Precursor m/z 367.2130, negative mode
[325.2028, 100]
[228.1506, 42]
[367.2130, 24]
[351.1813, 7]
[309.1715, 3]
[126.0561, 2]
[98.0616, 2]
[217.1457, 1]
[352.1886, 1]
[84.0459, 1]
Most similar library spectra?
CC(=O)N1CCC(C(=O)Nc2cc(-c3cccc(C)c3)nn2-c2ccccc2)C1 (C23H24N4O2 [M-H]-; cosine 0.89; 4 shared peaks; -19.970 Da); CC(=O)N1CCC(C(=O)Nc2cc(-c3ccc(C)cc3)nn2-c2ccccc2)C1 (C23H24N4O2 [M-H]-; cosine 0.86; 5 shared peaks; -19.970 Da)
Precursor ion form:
[M-H]-
MolecularFormula:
C21H28N4O2
Note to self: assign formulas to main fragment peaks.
351.1813 C20H23N4O2-, 325.2028 C19H25N4O-, 228.1506 C14H18N3-
Parent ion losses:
C2H2O (ketene) to 325.2028
Translate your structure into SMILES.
C1CN(C(C)=O)CC1C(=O)Nc1cc(C(C)(C)C)nn1-c1cccc(C)c1
Instrument:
Bruker timsTOF Pro 2
Which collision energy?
40 eV
CCS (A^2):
203.6
